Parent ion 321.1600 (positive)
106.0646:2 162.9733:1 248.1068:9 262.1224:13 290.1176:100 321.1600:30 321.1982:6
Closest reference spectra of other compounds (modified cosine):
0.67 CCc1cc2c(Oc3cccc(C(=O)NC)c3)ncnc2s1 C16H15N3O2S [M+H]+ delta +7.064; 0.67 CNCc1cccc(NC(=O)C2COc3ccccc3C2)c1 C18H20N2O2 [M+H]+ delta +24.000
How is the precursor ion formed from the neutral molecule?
[M+H]+
Proposed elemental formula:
C20H20N2O2
Ion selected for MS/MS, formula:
C20H21N2O2+
Proposed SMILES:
COc1cccc(-c2[nH]c3ccccc3c2C2CCC(=O)N2C)c1
Which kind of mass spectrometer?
Orbitrap ID-X
CE:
NCE 20%
